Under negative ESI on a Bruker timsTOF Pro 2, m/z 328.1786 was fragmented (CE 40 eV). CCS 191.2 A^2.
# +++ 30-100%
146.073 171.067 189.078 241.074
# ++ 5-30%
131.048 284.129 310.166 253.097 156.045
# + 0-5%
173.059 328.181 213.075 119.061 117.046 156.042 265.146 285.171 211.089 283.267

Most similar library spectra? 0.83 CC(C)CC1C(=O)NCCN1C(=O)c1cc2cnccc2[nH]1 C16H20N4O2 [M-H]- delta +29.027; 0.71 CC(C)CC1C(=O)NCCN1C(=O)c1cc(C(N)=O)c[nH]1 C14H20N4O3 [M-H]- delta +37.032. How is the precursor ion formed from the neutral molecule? [M-H]-. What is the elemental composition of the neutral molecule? C17H23N5O2. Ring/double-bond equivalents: 9. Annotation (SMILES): CC(C)CC1C(=O)NCCN1C(=O)c1cc(-c2ccn(C)c2)[nH]n1.
